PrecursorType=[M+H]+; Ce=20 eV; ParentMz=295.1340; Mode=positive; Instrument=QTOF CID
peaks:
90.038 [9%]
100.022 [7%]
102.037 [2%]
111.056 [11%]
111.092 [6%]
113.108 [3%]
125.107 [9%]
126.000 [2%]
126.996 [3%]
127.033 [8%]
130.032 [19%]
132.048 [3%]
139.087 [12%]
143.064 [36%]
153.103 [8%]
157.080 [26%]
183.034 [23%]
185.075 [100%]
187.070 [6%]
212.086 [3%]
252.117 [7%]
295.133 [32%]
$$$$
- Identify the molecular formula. C12H18N6OS
- Structural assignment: C(C)(C#N)CN(CC)C(=O)CSc1nnnn1C1CC1
